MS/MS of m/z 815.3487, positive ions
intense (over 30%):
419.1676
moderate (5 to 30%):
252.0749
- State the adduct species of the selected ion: [2M+Na]+
- Formula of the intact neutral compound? C19H23F3N4O2
- Which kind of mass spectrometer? Bruker timsTOF Pro 2
- Energy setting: 20/40/60 eV combined
- CCS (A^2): 267.6
